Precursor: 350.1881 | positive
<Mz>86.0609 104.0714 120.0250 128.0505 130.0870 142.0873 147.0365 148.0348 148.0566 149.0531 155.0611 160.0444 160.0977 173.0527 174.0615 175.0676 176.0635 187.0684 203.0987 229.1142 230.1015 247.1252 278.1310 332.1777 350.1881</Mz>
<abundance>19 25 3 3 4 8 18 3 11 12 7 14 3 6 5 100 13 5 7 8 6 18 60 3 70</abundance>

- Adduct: [M+H]+
- What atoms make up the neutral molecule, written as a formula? C18H24FN3O3
- Top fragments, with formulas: 278.1310 C14H17FN3O2+, 175.0676 C10H8FN2+, 104.0714 C4H10NO2+
- So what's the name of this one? 2-{[4-(2-cyano-4-fluorophenyl)-6,6-dimethylmorpholin-2-yl]methoxy}-N,N-dimethylacetamide
- Propose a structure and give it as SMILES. CN(C)C(=O)COCC1CN(c2ccc(F)cc2C#N)CC(C)(C)O1
- Instrument: Bruker timsTOF Pro 2
- Collision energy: 20/40/60 eV combined
- Collision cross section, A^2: 176.6
